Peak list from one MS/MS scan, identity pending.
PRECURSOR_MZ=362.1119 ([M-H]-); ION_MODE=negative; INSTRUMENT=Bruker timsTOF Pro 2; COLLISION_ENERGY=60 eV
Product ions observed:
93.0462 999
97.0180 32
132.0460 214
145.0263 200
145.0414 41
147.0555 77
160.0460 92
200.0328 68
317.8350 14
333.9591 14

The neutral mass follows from [M-H]- as 362.1119 + 1.0073 = 363.1192 Da.
Mass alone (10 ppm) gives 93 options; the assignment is C18H16F3N3O2, error -0.8 ppm, RDBE 11.
Peak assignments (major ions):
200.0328 C9H5F3NO-, loss of C9H10N2O
147.0555 C8H7N2O-, loss of C10H8F3NO
145.0263 C7H4F3-, loss of C11H11N3O2
132.0460 C8H6NO-, loss of C10H9F3N2O
93.0462 C5H5N2-, loss of C13H10F3NO2
Answer: 5-oxo-N-(pyridin-2-yl)-1-{[3-(trifluoromethyl)phenyl]methyl}pyrrolidine-3-carboxamide; C18H16F3N3O2; O=C(Nc1ccccn1)C1CC(=O)N(Cc2cccc(C(F)(F)F)c2)C1
